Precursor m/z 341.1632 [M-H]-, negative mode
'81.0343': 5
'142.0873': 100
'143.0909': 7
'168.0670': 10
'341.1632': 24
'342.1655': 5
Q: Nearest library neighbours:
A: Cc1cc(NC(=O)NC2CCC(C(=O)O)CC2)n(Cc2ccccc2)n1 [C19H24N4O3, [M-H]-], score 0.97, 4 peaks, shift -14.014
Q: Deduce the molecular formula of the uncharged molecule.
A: C18H22N4O3
Q: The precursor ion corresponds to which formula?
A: C18H21N4O3-
Q: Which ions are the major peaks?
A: 168.0670 C8H10NO3-; 142.0873 C7H12NO2-; 81.0343 C5H5O-
Q: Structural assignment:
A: O=C(Nc1cnn(Cc2ccccc2)c1)NC1CCC(C(=O)O)CC1
Q: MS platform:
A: Bruker timsTOF Pro 2
Q: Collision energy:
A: 20/40/60 eV combined
Q: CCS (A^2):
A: 182.5
